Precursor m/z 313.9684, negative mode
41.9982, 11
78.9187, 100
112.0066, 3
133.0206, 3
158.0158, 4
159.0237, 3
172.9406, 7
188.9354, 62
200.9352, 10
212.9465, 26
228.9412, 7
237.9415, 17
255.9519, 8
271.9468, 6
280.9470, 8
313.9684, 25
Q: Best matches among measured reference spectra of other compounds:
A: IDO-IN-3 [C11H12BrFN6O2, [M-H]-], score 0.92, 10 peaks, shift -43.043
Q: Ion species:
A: [M-H]-
Q: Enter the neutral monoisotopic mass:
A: 314.9767
Q: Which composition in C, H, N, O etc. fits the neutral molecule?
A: C9H7BrFN5O2
Q: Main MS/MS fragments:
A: 237.9415 C8H2BrFN3-; 212.9465 C7H3BrFN2-; 78.9187 Br-
Q: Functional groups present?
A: benzene ring, aryl fluoride, aryl bromide
Q: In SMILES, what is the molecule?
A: ONC(=Nc1ccc(F)c(Br)c1)c1nonc1N
Q: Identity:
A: IDO-IN-1
Q: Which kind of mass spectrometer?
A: Orbitrap ID-X, MSn scans merged into one pseudo-MS2
Q: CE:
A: NCE 20/30/40/60 merged
